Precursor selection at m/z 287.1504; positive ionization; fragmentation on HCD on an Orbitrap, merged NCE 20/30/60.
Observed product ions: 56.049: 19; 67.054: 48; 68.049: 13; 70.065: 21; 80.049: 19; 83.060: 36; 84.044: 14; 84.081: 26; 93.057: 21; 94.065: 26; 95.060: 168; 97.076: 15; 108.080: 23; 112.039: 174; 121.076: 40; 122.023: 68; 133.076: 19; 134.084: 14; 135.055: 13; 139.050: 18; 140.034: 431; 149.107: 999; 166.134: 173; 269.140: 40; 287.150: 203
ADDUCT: [M+H]+
FORMULA: C15H18N4O2
PRECURSOR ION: C15H19N4O2+
FRAGMENTS: 166.134 C9H16N3+; 149.107 C9H13N2+; 95.060 C5H7N2+
DIAGNOSTIC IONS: 84.081 = tetrahydropyridinium (piperidine type)
SMILES: Cn1nccc1C1CCCCN1C(=O)c1ccc[nH]c1=O
